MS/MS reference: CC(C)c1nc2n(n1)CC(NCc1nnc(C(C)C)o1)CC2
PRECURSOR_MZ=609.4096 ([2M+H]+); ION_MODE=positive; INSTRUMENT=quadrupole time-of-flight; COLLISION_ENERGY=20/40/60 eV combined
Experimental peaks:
164.1192(6) C9H14N3+
193.1431(17) C10H17N4+
221.1365(6)
305.2096(100) C15H25N6O+
